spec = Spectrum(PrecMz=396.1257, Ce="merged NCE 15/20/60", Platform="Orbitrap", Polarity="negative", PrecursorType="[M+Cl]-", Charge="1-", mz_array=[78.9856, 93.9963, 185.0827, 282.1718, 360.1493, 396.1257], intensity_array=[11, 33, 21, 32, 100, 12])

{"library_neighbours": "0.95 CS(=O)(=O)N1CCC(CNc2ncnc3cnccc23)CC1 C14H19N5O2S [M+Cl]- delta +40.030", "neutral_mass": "361.1572", "candidate_formulas": "C17H23N5O2S (-2.6 ppm), C14H25Cl2N7 (+4.0 ppm), C12H26F2N3O5P (-4.2 ppm); 32 CHNOPSFCl formulas within 5 ppm", "formula": "C17H23N5O2S", "neutral_losses": "ClH (hydrogen chloride) to 360.1493", "groups": "sulfonamide; pyridine; pyrimidine", "smiles": "O=S(C)(=O)NCC1CCCC1Nc1cc(-c2ccccn2)nc(C)n1"}
